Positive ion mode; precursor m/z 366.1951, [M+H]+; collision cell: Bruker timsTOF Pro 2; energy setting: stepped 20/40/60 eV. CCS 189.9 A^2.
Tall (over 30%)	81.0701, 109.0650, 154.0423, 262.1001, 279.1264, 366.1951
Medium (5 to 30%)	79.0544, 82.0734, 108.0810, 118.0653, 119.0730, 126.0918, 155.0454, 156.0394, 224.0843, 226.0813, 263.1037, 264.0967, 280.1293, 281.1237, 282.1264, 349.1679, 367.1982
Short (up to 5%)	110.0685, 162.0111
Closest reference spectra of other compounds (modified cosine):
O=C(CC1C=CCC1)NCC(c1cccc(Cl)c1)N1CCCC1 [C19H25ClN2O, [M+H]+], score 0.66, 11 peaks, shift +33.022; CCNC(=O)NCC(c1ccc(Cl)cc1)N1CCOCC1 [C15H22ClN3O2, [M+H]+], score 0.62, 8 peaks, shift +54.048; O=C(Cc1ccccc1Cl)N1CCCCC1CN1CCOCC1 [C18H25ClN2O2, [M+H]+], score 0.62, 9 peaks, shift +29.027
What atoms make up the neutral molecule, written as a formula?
C19H28ClN3O2
What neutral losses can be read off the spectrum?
C4H9NO (morpholine) to 279.1264
Groups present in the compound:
amide, primary amine, tertiary amine, benzene ring, morpholine, aryl chloride
Candidate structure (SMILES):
NC1CCCC(C(=O)NCC(c2ccccc2Cl)N2CCOCC2)C1
